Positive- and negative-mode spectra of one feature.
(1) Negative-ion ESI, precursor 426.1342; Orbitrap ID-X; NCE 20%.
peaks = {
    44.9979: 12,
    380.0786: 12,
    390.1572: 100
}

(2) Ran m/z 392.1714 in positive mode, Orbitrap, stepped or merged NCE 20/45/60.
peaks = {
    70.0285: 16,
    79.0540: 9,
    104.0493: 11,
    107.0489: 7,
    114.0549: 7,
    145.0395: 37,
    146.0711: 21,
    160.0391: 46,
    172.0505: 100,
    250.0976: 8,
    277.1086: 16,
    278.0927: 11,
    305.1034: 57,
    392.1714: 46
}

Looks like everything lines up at 391.1648 from 426.1342 as [M+Cl]-, 391.1641 from 392.1714 as [M+H]+ neutral.
Formula	C21H21N5O3
Fragments	from the [M+Cl]- precursor, 390.1572 C21H20N5O3-
Smiles	Cc1c(NC(=O)c2ccc(-n3cnnc3)cc2)cccc1C(=O)N1CCOCC1
